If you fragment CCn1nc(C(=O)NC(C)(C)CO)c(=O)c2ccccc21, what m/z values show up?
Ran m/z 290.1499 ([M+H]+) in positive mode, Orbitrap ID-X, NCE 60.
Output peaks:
* {145.040, 999} [C8H5N2O+]
* {173.071, 473} [C10H9N2O+]
* {163.050, 283}
* {172.051, 267} [C9H6N3O+]
* {219.076, 81}
* {55.054, 76} [C4H7+]
* {117.045, 76} [C7H5N2+]
* {90.034, 60}
* {89.038, 48}
* {191.081, 42}
* {72.081, 33} [C4H10N+]
* {135.055, 21}
